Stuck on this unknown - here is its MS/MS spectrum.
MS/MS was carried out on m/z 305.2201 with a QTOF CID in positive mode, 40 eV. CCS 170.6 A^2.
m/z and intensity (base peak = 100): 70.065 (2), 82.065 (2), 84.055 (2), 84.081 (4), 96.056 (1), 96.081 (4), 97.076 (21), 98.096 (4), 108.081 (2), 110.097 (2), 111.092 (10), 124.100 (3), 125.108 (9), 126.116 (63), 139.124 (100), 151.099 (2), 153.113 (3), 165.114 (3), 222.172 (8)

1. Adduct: [M+H]+
2. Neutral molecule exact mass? 304.2124
3. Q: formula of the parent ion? C14H25N8+
4. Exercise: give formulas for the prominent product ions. 139.124 C8H15N2+; 126.116 C7H14N2+; 111.092 C6H11N2+
5. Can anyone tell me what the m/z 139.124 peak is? C8H15N2+
6. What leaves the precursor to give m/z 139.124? C6H10N6
7. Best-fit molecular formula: C14H24N8
8. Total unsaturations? 7
9. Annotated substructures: tertiary amine; piperazine
10. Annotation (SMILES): CC1CN(Cc2ncnn2C)CC(C)N1Cc1ncnn1C
